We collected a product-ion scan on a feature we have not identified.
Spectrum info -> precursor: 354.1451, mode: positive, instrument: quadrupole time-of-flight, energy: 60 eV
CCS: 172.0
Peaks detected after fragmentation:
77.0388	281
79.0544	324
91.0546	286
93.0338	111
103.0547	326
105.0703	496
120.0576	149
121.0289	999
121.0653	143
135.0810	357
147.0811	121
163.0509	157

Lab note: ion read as [M+H]+, so M = 354.1451 - 1.0073 = 353.1378 Da.
The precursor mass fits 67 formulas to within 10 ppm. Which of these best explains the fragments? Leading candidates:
C19H19N3O4 +0.8 ppm, 100%
C12H19N9O2S -1.2 ppm, 100%
C16H20FN3O5 -2.5 ppm, 100%
Tied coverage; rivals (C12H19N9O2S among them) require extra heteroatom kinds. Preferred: C19H19N3O4, +0.8 ppm, RDBE 12.
Which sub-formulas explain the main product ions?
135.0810 C9H11O+, loss of C10H9N3O3
105.0703 C8H9+, loss of C11H11N3O4
103.0547 C8H7+, loss of C11H13N3O4
91.0546 C7H7+, loss of C12H13N3O4; benzyl/tropylium
79.0544 C6H7+, loss of C13H13N3O4
Substructures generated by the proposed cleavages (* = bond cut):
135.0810 *CCc1ccc(OC)cc1
105.0703 *CCc1ccc(*)cc1
103.0547 *CCc1ccc(*)cc1
91.0546 *Cc1ccc(*)cc1
Confirmed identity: N-[2-(4-methoxyphenyl)ethyl]-2-[4-(1,3,4-oxadiazol-2-yl)phenoxy]acetamide, C19H19N3O4, COc1ccc(CCNC(=O)COc2ccc(-c3nnco3)cc2)cc1
